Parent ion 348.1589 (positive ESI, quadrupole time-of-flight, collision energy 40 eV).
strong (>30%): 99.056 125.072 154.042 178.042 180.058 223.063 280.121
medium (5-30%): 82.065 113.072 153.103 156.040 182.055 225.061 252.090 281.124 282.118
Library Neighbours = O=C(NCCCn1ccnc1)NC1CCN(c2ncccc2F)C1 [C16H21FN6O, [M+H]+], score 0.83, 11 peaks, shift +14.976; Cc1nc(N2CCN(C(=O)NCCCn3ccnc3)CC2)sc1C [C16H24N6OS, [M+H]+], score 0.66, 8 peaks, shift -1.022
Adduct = [M+H]+
Neutral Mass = 347.1513
Formula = C17H22ClN5O
Smiles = n1ccn(CCCNC(=O)NC2CCN(c3cccc(Cl)c3)C2)c1
